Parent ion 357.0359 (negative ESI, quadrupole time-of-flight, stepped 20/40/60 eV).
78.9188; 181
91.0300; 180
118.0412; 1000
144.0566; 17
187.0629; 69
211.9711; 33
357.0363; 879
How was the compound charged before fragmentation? [M-H]-. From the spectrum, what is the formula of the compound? C16H15BrN4O. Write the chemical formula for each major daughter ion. 211.9711 C8H7BrNO-, 187.0629 C9H7N4O-, 118.0412 C6H4N3-, 91.0300 C5H3N2-, 78.9188 Br-. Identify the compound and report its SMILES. Cc1ccc(Br)cc1C(=O)NCCNc1ccc(C#N)cn1. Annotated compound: 5-bromo-N-{2-[(5-cyanopyridin-2-yl)amino]ethyl}-2-methylbenzamide.
